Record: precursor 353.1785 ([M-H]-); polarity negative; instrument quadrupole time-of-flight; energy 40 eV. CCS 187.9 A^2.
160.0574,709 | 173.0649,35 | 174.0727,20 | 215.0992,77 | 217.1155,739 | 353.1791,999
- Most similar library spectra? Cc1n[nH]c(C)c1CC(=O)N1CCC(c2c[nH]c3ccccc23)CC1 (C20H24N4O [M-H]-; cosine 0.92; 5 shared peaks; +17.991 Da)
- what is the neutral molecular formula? C20H23FN4O
- What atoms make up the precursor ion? C20H22FN4O-
- Report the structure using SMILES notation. Cc1nn(C)cc1CC(=O)N1CCC(c2c[nH]c3ccc(F)cc23)CC1
- Best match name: 2-(1,3-dimethyl-1H-pyrazol-4-yl)-1-[4-(5-fluoro-1H-indol-3-yl)piperidin-1-yl]ethan-1-one
